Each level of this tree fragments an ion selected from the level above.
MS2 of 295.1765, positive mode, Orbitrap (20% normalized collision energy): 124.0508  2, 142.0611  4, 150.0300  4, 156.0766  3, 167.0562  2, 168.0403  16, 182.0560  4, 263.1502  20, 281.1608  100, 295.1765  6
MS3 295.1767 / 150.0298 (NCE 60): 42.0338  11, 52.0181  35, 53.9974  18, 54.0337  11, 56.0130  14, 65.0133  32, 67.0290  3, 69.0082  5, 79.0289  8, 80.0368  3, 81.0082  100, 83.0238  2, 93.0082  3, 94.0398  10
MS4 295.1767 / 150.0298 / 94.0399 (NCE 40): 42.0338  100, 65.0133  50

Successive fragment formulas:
C14H23N4O3+, minus C8H19NO gives C6H4N3O2+, minus C2O2 gives C4H4N3+
What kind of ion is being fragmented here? [M+H]+. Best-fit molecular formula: C14H22N4O3. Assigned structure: COC(=O)c1cc(NC(=O)NCC2(C(C)C)CC2)n(C)n1. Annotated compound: methyl 1-methyl-5-[({[1-(propan-2-yl)cyclopropyl]methyl}carbamoyl)amino]-1H-pyrazole-3-carboxylate.
